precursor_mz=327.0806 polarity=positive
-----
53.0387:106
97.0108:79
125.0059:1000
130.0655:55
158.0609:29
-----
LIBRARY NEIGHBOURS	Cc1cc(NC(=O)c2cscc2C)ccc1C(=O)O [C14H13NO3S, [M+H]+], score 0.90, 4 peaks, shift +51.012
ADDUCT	[M+H-H2O]+
CANDIDATE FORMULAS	C18H12N6S (-1.5 ppm), C17H16N2O4S (+2.4 ppm), C19H18Cl2N2 (-2.4 ppm); 50 CHNOPSFCl formulas within 5 ppm
FORMULA	C17H16N2O4S
FRAGMENTS	130.0655 C9H8N+, 125.0059 C6H5OS+, 97.0108 C5H5S+
SMILES	Cc1ccc(C(=O)CC2(O)C(=O)N(CC(N)=O)c3ccccc32)s1
INSTRUMENT	Orbitrap ID-X
COLLISION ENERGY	60% (normalized)
